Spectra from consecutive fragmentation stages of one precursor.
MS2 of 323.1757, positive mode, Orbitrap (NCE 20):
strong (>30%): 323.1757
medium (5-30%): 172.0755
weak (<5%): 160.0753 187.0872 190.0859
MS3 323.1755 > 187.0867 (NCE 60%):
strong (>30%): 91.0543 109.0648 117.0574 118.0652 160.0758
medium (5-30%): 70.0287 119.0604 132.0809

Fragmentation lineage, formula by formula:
C20H23N2O2+ -(C9H12O)-> C11H11N2O+
Adduct: [M+H]+
Formula: C20H22N2O2
Smiles: Cc1ccc2[nH]c(CNCCCOc3ccccc3)cc(=O)c2c1
